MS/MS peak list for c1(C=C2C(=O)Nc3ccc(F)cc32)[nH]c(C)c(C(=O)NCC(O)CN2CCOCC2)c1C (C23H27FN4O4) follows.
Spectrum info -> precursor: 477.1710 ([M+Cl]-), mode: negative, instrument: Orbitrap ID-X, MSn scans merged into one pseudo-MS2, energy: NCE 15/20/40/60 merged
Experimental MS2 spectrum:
{"ms2": [[41.9982,3.8,"CNO-"],[150.0358,2.1],[255.0929,57.3],[280.0883,3.4],[294.1036,4.2],[441.1924,100.0,"C23H26FN4O4-"]]}
